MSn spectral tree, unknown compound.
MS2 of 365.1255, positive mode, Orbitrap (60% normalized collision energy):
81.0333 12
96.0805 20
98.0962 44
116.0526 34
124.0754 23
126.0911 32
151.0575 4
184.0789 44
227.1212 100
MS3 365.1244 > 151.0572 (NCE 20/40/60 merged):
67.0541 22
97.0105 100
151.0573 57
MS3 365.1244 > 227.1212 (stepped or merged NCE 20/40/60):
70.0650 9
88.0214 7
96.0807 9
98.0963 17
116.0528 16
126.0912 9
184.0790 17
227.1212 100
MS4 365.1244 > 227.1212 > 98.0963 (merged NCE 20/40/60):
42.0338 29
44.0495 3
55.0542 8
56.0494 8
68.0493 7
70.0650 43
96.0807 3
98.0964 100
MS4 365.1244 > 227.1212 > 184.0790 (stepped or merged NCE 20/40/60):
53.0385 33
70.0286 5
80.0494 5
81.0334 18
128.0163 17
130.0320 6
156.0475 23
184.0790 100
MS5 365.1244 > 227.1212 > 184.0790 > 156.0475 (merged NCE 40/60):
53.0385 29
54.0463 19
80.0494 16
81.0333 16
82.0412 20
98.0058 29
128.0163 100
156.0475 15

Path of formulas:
C14H20F3N4O2S+ -(C3HF3N2O)-> C11H19N2OS+ -(C5H7NOS)-> C6H12N+
C14H20F3N4O2S+ -(C3HF3N2O)-> C11H19N2OS+ -(C2H5N)-> C9H14NOS+ -(C2H4)-> C7H10NOS+
{"adduct": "[M+H]+", "formula": "C14H19F3N4O2S", "smiles": "O=C(C1CCCN(Cc2nnc(C(F)(F)F)o2)C1)N1CCSCC1", "name": "4-(1-{[5-(trifluoromethyl)-1,3,4-oxadiazol-2-yl]methyl}piperidine-3-carbonyl)thiomorpholine"}
